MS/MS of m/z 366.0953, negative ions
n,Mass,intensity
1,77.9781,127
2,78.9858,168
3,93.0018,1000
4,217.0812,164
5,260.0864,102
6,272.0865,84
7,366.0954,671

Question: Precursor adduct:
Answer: [M-H]-
Question: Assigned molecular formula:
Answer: C16H21N3O3S2
Question: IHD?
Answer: 8
Question: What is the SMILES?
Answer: CS(=O)(=O)CCNC(=O)N1CCC(c2nc3ccccc3s2)CC1
Question: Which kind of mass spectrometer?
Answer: Bruker timsTOF Pro 2
Question: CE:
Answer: 20/40/60 eV combined
Question: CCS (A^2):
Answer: 193.5
